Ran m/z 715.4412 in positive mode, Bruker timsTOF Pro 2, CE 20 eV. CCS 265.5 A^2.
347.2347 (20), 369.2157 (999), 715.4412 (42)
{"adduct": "[2M+Na]+", "neutral_mass": "346.2256", "formula": "C20H30N2O3", "precursor_ion": "C40H60N4NaO6+"}
